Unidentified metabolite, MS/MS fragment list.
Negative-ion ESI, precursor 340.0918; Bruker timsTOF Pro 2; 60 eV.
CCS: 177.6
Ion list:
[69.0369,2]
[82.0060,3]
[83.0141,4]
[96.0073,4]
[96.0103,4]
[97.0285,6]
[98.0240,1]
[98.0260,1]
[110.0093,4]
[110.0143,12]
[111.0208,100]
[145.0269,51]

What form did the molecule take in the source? [M-H]-. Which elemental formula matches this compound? C15H14F3N3O3. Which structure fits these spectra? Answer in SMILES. c1(C(C)NC(=O)Cn2[nH]c(=O)ccc2=O)ccc(C(F)(F)F)cc1.
